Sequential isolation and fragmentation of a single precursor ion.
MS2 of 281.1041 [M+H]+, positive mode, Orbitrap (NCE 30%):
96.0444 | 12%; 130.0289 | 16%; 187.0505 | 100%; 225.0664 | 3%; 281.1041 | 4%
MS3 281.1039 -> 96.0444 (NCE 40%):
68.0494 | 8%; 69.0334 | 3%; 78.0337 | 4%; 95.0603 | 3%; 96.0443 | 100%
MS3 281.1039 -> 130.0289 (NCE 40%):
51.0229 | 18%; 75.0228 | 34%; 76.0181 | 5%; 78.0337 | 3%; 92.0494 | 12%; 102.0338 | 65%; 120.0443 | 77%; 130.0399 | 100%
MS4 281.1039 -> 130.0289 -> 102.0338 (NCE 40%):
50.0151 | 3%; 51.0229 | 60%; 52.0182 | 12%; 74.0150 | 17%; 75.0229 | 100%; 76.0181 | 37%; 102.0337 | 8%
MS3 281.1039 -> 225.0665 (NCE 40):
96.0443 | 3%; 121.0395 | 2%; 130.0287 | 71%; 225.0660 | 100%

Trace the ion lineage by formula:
C15H13N4O2+ -(C7H9N3O)-> C8H4NO+ -(CO)-> C7H4N+
C15H13N4O2+ -(C2H4N2)-> C13H9N2O2+
Which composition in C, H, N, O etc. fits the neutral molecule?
C15H12N4O2
Which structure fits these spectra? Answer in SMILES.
Cc1noc(-c2ccccc2C(=O)Nc2ccncc2)n1
